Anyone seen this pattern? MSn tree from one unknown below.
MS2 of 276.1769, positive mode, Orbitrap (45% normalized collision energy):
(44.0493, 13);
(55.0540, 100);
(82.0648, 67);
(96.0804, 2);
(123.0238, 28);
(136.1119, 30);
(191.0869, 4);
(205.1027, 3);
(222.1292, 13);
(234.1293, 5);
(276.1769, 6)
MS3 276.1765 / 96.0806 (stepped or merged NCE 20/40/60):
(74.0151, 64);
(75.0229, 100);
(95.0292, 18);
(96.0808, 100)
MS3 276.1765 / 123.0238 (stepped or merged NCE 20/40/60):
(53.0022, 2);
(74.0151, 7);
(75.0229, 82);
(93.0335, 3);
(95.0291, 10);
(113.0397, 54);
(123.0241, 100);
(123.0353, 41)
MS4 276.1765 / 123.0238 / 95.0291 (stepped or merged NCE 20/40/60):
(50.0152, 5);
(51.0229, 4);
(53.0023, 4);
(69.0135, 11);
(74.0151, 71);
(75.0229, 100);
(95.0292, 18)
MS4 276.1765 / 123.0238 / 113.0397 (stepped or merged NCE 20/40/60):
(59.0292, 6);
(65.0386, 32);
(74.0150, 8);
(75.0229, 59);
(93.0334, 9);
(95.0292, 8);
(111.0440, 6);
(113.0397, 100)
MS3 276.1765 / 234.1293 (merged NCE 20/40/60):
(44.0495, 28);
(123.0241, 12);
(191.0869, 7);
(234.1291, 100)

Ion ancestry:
C17H23FNO+, minus C11H13FO gives C6H10N+
C17H23FNO+, minus C10H19N gives C7H4FO+, minus CO gives C6H4F+
C17H23FNO+, minus C3H6 gives C14H17FNO+
{"adduct": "[M+H]+", "formula": "C17H22FNO", "smiles": "C1CC(CC(=O)c2ccc(F)cc2)CCN1CC1CC1"}
